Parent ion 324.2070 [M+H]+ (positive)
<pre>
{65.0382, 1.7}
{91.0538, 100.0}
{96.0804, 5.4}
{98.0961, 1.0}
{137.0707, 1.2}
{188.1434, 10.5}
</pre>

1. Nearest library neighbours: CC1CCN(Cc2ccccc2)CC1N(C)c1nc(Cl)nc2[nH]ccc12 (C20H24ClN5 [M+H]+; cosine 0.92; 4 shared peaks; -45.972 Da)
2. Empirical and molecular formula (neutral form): C20H25N3O
3. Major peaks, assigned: 188.1434 C13H18N+; 96.0804 C6H10N+; 91.0538 C7H7+
4. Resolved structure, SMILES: O=c1ccc(C2CC2)nn1CC1CCN(Cc2ccccc2)CC1
5. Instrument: Orbitrap ID-X
6. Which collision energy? NCE 60
